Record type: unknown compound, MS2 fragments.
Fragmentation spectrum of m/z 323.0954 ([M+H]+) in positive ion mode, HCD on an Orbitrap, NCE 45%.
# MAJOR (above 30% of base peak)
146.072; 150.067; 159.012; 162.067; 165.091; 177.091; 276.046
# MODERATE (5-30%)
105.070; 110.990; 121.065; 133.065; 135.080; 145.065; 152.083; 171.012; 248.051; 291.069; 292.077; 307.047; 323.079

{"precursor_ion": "C16H17ClFN2O2+", "formula": "C16H16ClFN2O2", "groups": "methoxy; aniline nitrogen; benzene ring; pyridine; aryl fluoride; aryl chloride", "smiles": "COc1cc2c(cc1OC)CN(c1ncc(Cl)cc1F)CC2", "name": "2-(5-chloro-3-fluoropyridin-2-yl)-6,7-dimethoxy-1,2,3,4-tetrahydroisoquinoline"}
